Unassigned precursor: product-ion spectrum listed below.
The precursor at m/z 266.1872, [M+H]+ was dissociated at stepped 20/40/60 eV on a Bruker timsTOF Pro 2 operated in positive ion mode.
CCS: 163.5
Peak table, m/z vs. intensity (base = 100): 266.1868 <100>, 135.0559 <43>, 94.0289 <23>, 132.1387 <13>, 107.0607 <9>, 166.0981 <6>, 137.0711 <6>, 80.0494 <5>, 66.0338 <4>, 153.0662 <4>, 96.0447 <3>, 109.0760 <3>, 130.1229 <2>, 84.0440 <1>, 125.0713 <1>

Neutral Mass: 265.1790
Formula: C14H23N3O2
Rdbe: 5
Smiles: Cc1ncc(C(=O)N(C)C(CO)C(C)(C)C)c(C)n1
